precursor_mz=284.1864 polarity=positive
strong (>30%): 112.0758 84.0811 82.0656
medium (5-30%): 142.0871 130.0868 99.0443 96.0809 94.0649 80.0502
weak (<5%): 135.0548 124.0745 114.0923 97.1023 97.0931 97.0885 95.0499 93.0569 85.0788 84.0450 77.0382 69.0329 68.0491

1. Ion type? [M+H]+
2. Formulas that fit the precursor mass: C8H25N7O2S (+0.3 ppm), C15H25NO4 (+2.7 ppm), C10H26ClN5O2 (+5.7 ppm), C16H26FNS (+7.5 ppm); 11 CHNOPSFCl formulas within 10 ppm
3. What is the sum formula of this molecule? C15H25NO4
4. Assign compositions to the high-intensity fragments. 142.0871 C7H12NO2+; 130.0868 C6H12NO2+; 112.0758 C6H10NO+; 99.0443 C5H7O2+; 94.0649 C6H8N+; 84.0811 C5H10N+; 82.0656 C5H8N+; 80.0502 C5H6N+
5. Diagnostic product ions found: 84.0811 = tetrahydropyridinium (piperidine type)
6. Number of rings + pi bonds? 4
7. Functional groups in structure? carboxylic acid, amide, piperidine
8. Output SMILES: CC1CCCCC1OCC(=O)N1CCC(C(=O)O)CC1
9. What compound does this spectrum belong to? 1-{2-[(2-methylcyclohexyl)oxy]acetyl}piperidine-4-carboxylic acid
10. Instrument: Bruker timsTOF Pro 2
11. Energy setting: 60 eV
